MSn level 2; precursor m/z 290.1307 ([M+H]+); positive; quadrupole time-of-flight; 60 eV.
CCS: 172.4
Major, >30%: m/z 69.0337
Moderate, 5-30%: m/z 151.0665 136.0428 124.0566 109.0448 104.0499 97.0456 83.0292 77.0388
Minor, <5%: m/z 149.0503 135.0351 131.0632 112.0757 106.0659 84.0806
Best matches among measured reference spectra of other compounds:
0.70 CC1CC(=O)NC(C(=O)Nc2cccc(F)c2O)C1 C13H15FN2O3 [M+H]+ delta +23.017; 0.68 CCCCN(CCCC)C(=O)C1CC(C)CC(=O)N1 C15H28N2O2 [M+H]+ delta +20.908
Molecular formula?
C15H16FN3O2
For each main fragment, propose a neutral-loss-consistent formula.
151.0665 C8H8FN2+; 136.0428 C7H5FN2+; 109.0448 C7H6F+; 77.0388 C6H5+; 69.0337 C4H5O+
Which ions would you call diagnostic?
109.0448 = fluorobenzyl; 77.0388 = phenyl
Hydrogen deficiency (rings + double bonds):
9
Please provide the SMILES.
Cc1ccc(-c2noc(C3CC(C)CC(=O)N3)n2)c(F)c1
